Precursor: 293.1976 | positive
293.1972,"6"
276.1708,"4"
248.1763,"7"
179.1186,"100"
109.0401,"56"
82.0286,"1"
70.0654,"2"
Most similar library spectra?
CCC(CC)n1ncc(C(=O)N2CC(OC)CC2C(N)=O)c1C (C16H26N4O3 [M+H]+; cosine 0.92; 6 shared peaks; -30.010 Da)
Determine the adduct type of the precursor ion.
[M+H]+
Formula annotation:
C15H24N4O2
MS2 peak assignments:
276.1708 C15H22N3O2+, 248.1763 C14H22N3O+, 179.1186 C10H15N2O+, 109.0401 C5H5N2O+
Translate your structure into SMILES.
Cc1c(C(=O)N2CCCC2C(N)=O)cnn1CCC(C)C
Compound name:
(2R)-1-[5-methyl-1-(3-methylbutyl)-1H-pyrazole-4-carbonyl]pyrrolidine-2-carboxamide
MS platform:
Bruker timsTOF Pro 2
CE:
20/40/60 eV combined
CCS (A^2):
174.1
